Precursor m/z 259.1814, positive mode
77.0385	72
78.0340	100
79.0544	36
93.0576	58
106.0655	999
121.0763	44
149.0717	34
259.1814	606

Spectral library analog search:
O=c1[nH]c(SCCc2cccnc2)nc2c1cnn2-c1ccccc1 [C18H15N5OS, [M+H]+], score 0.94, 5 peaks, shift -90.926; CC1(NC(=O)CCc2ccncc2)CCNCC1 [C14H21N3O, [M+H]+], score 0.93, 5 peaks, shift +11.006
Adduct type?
[M+H]+
Neutral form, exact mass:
258.1732
Proposed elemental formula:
C16H22N2O
Label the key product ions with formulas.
106.0655 C7H8N+, 78.0340 C5H4N+, 77.0385 C6H5+
Report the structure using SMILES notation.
C=CCC1(C(=O)NCCc2cccnc2)CCCC1
MS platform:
Bruker timsTOF Pro 2
Collision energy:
stepped 20/40/60 eV
Collision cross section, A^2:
162.6
